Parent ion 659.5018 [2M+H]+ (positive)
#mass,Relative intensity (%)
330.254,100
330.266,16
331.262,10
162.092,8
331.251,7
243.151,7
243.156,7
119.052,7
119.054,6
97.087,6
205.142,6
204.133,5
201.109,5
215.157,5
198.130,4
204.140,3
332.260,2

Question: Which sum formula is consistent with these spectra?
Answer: C20H31N3O
Question: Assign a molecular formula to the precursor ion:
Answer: C40H63N6O2+
Question: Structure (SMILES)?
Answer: CCCN(CC)Cc1ccc(C(=O)N2CCCC3CNCC32)cc1
Question: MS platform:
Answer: Bruker timsTOF Pro 2
Question: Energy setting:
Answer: stepped 20/40/60 eV
